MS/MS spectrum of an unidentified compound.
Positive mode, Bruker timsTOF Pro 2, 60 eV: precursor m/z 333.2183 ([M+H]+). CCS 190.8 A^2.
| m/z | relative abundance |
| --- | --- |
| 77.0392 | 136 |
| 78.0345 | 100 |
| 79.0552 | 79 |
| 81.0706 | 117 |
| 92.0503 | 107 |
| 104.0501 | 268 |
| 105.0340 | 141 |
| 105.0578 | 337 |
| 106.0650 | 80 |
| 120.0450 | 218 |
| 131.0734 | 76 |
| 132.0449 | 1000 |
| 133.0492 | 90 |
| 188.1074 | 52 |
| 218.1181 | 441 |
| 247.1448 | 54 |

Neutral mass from [M+H]+: 333.2183 - 1.0073 = 332.2110 Da.
Tolerance 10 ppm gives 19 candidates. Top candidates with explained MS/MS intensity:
C12H28N8OS +1.0 ppm, 44%
C19H28N2O3 +3.1 ppm, 97%
C17H25FN6 -4.4 ppm, 41%
C12H25FN8O2 +7.7 ppm, 46%
C16H30ClFN4 -9.9 ppm, 60%
The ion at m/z 218.1181 discriminates the candidates: C19H28N2O3 gives C13H16NO2+, while C16H30ClFN4 offers no subformula.
Most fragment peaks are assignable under C19H28N2O3, so it is kept (+3.1 ppm, RDBE 7).
Formulas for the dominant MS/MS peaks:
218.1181 C13H16NO2+, loss of C6H13NO
132.0449 C8H6NO+, loss of C11H23NO2
120.0450 C7H6NO+, loss of C12H23NO2
105.0578 C7H7N+, loss of C12H22NO3
104.0501 C7H6N+, loss of C12H23NO3
Each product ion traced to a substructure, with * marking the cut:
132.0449 *CNc1ccc(C(*)=O)cc1
120.0450 *Nc1ccc(C(*)=O)cc1
105.0578 *CNc1ccc(*)cc1
104.0501 *CNc1ccc(*)cc1
The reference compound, C1C(C)OC(C)CN1C(=O)c1ccc(NCCC2CCCO2)cc1, has the formula C19H28N2O3.
